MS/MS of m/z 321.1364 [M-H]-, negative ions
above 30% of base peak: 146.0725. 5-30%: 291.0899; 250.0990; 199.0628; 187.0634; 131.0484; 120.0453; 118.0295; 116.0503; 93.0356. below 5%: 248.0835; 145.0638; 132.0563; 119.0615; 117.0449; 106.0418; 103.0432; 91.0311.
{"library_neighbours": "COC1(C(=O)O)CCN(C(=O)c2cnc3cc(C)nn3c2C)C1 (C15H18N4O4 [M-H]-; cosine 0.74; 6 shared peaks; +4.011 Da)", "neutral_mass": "322.1430", "formula": "C18H18N4O2", "smiles": "Cc1cc2ncc(C(=O)NC3CCOc4ccccc43)c(C)n2n1", "instrument": "Bruker timsTOF Pro 2", "collision_energy": "40 eV"}
